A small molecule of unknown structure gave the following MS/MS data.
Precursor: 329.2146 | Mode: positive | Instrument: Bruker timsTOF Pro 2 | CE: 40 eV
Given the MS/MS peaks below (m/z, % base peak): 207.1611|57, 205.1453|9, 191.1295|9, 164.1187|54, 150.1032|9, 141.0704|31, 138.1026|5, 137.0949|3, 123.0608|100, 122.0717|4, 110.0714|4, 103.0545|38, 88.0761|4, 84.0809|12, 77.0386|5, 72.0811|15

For [M+H]+ the neutral molecule weighs 329.2146 - 1.0073 = 328.2073.
Within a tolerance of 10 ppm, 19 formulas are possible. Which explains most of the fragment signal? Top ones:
C16H26F2N4O -0.4 ppm, 91%
C19H25FN4 +3.0 ppm, 99%
C11H24N10O2 -3.2 ppm, 64%
C16H29FN4S -7.2 ppm, 90%
Formula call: C19H25FN4 | +3.0 ppm | RDBE 9
Main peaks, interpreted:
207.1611 C11H19N4+, loss of C8H7F
205.1453 C11H17N4+, loss of C8H9F
164.1187 C9H14N3+, loss of C10H12FN
150.1032 C8H12N3+, loss of C11H14FN
141.0704 C11H9+, loss of C8H17FN4
123.0608 C8H8F+, loss of C11H18N4
103.0545 C8H7+, loss of C11H19FN4
84.0809 C5H10N+, loss of C14H16FN3
72.0811 C4H10N+, loss of C15H16FN3
Product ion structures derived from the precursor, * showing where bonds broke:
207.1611 *N1CCN(c2cc(C3(C)CC3)n[nH]2)CC1
205.1453 *N1CCN(c2cc(C3(C)CC3)n[nH]2)CC1
123.0608 *C(C)c1ccc(F)cc1
103.0545 *c1ccc(C(*)C)cc1
Formula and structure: C19H25FN4; CC(c1ccc(F)cc1)N1CCN(c2cc(C3(C)CC3)n[nH]2)CC1
